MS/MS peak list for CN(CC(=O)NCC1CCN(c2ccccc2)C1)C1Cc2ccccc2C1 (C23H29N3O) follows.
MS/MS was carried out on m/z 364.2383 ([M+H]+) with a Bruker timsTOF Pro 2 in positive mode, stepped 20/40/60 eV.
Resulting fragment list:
Intense:
117.071, 160.113, 364.240
Moderate:
115.055, 177.140, 248.177
Faint:
91.055, 158.097
CCS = 190.0
